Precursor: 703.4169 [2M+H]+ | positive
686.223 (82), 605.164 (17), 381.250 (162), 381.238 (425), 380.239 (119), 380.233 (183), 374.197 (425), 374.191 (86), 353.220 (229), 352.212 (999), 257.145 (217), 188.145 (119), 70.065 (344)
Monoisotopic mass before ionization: 351.2059. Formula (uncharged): C20H25N5O. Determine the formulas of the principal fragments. 352.212 C20H26N5O+, 70.065 C4H8N+. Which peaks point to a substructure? 70.065 = pyrrolinium (proline/pyrrolidine immonium). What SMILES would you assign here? Cc1n[nH]c(C)c1C1CCCN1C(=O)NCCc1c[nH]c2ccccc12. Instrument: Bruker timsTOF Pro 2. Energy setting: 20/40/60 eV combined. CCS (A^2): 255.4.
